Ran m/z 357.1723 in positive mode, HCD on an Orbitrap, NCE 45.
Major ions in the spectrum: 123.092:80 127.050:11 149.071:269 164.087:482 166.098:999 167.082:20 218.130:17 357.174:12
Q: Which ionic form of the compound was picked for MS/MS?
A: [M+H]+
Q: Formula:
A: C19H21FN4O2
Q: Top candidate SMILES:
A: O=C(NC1CCCN(c2ccccc2F)C1=O)c1cnc2n1CCCC2
